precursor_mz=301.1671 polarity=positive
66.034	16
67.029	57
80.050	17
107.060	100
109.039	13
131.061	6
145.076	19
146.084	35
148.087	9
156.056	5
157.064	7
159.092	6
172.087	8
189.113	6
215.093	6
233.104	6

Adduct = [M+H]+
Formula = C16H20N4O2
Precursor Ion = C16H21N4O2+
Fragments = 146.084 C9H10N2+, 145.076 C9H9N2+, 107.060 C6H7N2+
Groups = ester, pyrazole, pyrimidine
Smiles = Cc1cc(C)nc(-n2cc(C(=O)OC3CCCC3)c(C)n2)n1
Name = cyclopentyl 1-(4,6-dimethylpyrimidin-2-yl)-3-methyl-1H-pyrazole-4-carboxylate
Instrument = Bruker timsTOF Pro 2
Collision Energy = 60 eV
Ccs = 176.1
